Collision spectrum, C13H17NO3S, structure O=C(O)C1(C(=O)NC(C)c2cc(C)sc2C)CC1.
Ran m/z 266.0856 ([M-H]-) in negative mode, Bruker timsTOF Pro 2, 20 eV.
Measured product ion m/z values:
84.045	100
101.006	7
188.108	10
222.096	53
266.085	75
